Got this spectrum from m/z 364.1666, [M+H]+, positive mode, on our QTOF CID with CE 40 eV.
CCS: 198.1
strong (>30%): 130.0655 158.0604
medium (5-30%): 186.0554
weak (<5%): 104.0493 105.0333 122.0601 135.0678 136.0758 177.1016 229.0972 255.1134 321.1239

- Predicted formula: C21H21N3O3
- Structure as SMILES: Cc1nc(-c2ccccc2)oc1C(=O)N1CCN(c2ccc(O)cc2)CC1
